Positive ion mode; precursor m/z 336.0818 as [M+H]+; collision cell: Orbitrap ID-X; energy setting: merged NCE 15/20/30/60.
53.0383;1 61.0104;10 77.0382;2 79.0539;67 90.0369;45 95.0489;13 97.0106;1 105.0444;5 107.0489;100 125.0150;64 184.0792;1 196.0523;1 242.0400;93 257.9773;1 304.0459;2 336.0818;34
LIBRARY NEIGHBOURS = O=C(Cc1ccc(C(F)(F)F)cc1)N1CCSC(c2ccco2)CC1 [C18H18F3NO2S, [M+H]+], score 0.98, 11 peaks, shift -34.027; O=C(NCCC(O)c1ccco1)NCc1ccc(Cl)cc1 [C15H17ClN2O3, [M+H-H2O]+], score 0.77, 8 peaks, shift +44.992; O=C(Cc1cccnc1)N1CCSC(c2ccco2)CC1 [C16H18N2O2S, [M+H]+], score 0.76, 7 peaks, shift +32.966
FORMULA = C17H18ClNO2S
SMILES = O=C(Cc1ccccc1Cl)N1CCSC(c2ccco2)CC1
